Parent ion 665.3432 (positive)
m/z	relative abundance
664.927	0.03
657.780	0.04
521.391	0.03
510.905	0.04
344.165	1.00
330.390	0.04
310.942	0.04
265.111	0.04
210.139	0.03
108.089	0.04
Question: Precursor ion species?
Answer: [2M+Na]+
Question: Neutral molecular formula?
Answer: C18H27NO2S
Question: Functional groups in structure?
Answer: amide; alcohol; pyrrolidine; thiophene
Question: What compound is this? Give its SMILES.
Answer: CC1(C)CCCC(C(=O)N2CC(CO)C(c3ccsc3)C2)C1
Question: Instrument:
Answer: Bruker timsTOF Pro 2
Question: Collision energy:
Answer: 60 eV
Question: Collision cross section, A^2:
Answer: 276.8
